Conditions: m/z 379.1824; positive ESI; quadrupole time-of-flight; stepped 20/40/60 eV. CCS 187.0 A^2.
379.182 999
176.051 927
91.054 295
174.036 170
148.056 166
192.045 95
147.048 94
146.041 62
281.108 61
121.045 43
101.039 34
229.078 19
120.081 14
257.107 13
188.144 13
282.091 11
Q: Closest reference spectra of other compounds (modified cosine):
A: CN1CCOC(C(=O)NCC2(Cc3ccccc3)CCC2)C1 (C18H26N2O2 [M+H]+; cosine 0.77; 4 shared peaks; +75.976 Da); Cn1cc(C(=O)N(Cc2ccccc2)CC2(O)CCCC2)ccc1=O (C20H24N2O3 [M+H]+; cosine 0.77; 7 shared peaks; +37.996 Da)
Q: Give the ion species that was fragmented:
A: [M+H]+
Q: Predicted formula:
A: C23H23FN2O2
Q: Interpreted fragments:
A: 281.108 C17H14FN2O+, 176.051 C10H7FNO+, 174.036 C10H5FNO+, 148.056 C9H7FN+, 147.048 C9H6FN+, 146.041 C9H5FN+, 91.054 C7H7+
Q: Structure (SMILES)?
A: O=C(c1ccc(F)c2ccncc12)N(Cc1ccccc1)C(CO)C1CCC1
